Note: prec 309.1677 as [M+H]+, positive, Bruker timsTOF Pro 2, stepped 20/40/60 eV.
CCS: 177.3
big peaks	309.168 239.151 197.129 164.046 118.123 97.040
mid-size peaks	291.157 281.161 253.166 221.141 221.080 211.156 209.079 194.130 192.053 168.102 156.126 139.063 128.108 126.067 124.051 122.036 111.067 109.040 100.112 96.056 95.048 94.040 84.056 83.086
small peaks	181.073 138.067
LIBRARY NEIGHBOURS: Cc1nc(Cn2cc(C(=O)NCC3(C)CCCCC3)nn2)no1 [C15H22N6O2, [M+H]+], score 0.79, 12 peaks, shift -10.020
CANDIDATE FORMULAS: C21H24S (+1.8 ppm), C13H20N6O3 (+2.4 ppm), C12H25ClN4O3 (-3.6 ppm), C17H24O5 (-6.3 ppm), C12H24N2O7 (+6.7 ppm); 25 CHNOPSFCl formulas within 10 ppm
FORMULA: C13H20N6O3
PRECURSOR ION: C13H21N6O3+
FRAGMENTS: 139.063 C5H7N4O+, 118.123 C6H16NO+, 97.040 C4H5N2O+
SMILES: Cc1nc(Cn2cc(C(=O)NC(CO)C(C)(C)C)nn2)no1
